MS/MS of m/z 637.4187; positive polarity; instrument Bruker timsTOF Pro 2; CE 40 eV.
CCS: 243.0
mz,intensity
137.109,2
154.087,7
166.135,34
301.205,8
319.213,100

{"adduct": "[2M+H]+", "formula": "C17H26N4O2", "fragments": "319.213 C17H27N4O2+; 301.205 C17H25N4O+; 166.135 C9H16N3+", "rdbe": "7", "smiles": "CC1(C)Cc2[nH]ncc2CN(C(=O)CCC2(C)CCC(=O)N2)C1"}
